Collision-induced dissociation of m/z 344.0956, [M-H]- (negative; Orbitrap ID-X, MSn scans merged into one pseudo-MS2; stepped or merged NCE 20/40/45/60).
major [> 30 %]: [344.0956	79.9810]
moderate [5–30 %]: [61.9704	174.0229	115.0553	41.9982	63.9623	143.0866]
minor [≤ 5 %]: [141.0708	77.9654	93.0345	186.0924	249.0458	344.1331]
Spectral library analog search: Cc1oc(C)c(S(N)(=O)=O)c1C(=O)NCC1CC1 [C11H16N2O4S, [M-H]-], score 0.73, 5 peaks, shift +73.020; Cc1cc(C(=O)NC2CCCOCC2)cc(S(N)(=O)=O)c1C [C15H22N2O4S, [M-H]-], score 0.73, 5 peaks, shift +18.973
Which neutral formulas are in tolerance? C13H20ClN5O2S (+0.7 ppm), C18H19NO4S (-1.7 ppm), C11H25ClN3O3PS (-4.1 ppm), C13H22F3NO2S2 (-4.4 ppm), C14H12F5N5 (+4.6 ppm); 39 CHNOPSFCl formulas within 5 ppm
Elemental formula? C18H19NO4S
Annotate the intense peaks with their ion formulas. 174.0229 C6H8NO3S-, 143.0866 C11H11-, 141.0708 C11H9-, 115.0553 C9H7-, 79.9810 H2NO2S-, 63.9623 O2S-, 61.9704 NOS-, 41.9982 CNO-
Key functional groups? amide, sulfonamide, benzene ring, furan
Propose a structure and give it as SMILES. S(=O)(=O)(NC(=O)C1CC12CCc1ccccc12)c1cc(C)oc1C
